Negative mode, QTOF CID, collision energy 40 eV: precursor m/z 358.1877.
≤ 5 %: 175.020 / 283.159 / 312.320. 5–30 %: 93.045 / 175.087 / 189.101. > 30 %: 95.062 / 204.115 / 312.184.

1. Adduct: [M+HCOO]-
2. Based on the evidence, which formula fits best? C17H23N5O
3. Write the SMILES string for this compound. CC1CN(c2ccccn2)CC1C(=O)NCCc1ccnn1C
